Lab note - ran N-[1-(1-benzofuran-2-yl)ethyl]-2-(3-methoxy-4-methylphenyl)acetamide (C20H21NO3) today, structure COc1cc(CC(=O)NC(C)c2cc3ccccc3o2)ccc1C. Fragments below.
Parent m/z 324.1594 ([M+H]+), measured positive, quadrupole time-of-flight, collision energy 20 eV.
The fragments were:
BIG PEAKS, >30%: 145.0656 [C10H9O+]
MID-SIZE PEAKS, 5-30%: 135.0810 [C9H11O+], 180.1022 [C10H14NO2+]
SMALL PEAKS, <5%: 163.0760 [C10H11O2+]
